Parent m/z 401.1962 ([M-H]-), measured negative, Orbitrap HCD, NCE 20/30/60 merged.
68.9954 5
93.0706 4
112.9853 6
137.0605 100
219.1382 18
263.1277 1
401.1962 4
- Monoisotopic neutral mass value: 402.2042
- Formula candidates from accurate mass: C16H33ClF2N4OS (+0.8 ppm), C18H30F4O5 (+1.3 ppm), C23H30O6 (-1.9 ppm), C19H32ClFN4S (+3.6 ppm), C21H30ClF3N2 (-3.7 ppm); 48 CHNOPSFCl formulas within 5 ppm
- Which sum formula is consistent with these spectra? C23H30O6
- The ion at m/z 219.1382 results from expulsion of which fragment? C9H10O4
- Biosynthetic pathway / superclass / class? Terpenoids; Sesquiterpenoids
- Which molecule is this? Ustusoic acid B
- Output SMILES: O=C(O)C1(O)C(C=O)=CC(OC(=O)C=CC=CC=CC)C2C(C)(C)CCCC21C
